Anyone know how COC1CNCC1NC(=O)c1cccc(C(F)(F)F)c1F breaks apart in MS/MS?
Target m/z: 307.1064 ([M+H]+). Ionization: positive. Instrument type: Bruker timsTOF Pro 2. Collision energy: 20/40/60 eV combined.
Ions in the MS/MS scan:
68.050,53% [C4H6N+] 163.017,24% 191.012,40% 208.039,7% [C8H6F4NO+] 275.081,23% [C12H11F4N2O+] 307.107,100% [C13H15F4N2O2+]
Collision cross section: 167.0
